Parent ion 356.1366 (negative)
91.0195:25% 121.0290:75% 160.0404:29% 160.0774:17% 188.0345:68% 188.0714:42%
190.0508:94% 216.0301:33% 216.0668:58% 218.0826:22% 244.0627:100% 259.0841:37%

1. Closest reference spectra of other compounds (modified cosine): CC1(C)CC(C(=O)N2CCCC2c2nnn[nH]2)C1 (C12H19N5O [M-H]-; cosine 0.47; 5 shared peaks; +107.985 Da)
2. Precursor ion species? [M-H]-
3. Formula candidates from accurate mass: C16H27Cl2F2NO (+0.3 ppm), C17H19N5O4 (+0.5 ppm), C12H20ClN9O2 (+2.9 ppm); 65 CHNOPSFCl formulas within 10 ppm
4. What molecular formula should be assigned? C17H19N5O4
5. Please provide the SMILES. c1nnc(CNC(=O)C2CCCN2C(=O)c2ccc3c(c2)OCO3)n1C
6. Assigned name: 1-(1,3-dioxaindane-5-carbonyl)-N-[(4-methyl-4H-1,2,4-triazol-3-yl)methyl]pyrrolidine-2-carboxamide
7. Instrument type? Bruker timsTOF Pro 2
8. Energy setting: 40 eV
9. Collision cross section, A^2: 185.9
